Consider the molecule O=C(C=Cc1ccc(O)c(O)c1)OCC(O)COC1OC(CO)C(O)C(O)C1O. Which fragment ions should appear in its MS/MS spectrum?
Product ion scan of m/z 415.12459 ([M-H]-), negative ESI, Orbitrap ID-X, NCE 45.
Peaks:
161.02350: 100.0 | 179.03406: 77.3 | 135.04439: 74.4 | 285.03943: 12.0 | 44.99765: 7.0 | 101.02378: 6.3 | 71.01327: 4.6 | 59.01323: 4.3
